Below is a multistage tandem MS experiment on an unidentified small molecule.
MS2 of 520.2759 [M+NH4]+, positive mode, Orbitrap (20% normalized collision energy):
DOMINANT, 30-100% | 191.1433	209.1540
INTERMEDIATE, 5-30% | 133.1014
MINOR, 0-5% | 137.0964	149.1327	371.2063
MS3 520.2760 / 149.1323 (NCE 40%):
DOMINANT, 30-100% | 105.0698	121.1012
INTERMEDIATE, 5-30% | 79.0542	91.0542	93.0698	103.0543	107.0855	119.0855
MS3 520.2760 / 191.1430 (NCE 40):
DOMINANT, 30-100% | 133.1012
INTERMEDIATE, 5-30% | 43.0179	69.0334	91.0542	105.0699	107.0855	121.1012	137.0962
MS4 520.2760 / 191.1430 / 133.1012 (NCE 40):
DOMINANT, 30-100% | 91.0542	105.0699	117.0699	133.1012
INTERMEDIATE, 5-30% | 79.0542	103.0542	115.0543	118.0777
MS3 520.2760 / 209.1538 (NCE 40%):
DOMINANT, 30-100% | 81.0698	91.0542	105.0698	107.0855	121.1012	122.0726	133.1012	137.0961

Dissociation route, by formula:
C24H42NO11+, minus C13H25NO11 gives C11H17+
C24H42NO11+, minus C11H23NO10 gives C13H19O+, minus C3H6O gives C10H13+
C24H42NO11+, minus C11H21NO9 gives C13H21O2+
- Formula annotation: C24H38O11
- Assign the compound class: Fatty Acyls / Fatty acyl glycosides
- Which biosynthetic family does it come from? Terpenoids > Apocarotenoids > Megastigmanes
- Which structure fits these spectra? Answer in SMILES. CC1=CC(=O)CC(C)(C)C1C=CC(C)OC1OC(CO)C(O)C(O)C1OC1OCC(O)(CO)C1O
- Identify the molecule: Salvionoside B
